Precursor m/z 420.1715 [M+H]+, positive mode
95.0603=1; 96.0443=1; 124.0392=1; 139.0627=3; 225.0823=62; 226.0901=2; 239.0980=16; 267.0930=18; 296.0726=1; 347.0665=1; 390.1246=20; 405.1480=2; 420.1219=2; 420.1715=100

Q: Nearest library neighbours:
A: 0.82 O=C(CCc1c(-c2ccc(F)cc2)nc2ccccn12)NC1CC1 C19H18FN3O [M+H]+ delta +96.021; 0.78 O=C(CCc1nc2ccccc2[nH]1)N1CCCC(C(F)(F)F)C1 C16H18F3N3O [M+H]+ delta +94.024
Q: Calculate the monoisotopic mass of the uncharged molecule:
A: 419.1645
Q: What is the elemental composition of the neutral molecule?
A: C24H22FN3O3
Q: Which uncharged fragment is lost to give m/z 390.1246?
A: C2H6
Q: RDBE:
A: 15
Q: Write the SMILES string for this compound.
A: COc1ccc(OC)c(NC(=O)CCc2c(-c3ccc(F)cc3)nc3ccccn23)c1
Q: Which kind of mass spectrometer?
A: Orbitrap ID-X
Q: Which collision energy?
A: merged NCE 20/45/60
